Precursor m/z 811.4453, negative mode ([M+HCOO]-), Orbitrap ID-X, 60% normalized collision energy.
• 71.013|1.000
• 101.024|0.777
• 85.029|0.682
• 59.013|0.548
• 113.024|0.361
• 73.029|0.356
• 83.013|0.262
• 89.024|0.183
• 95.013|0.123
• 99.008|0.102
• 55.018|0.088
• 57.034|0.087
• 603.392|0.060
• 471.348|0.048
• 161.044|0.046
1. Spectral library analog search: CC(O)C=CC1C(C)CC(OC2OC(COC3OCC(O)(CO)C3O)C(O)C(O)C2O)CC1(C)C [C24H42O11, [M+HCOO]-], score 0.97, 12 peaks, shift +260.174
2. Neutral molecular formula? C41H66O13
3. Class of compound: Lipids and lipid-like molecules > Prenol lipids
4. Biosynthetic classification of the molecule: Terpenoids; Triterpenoids; Ursane and Taraxastane triterpenoids
5. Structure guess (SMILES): CC1CCC2(C(=O)O)CCC3(C)C(=CCC4C5(C)CCC(OC6OCC(O)C(O)C6OC6OC(CO)C(O)C(O)C6O)C(C)(C)C5CCC43C)C2C1(C)O
6. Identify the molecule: Ilexoside D
7. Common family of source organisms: Aquifoliaceae
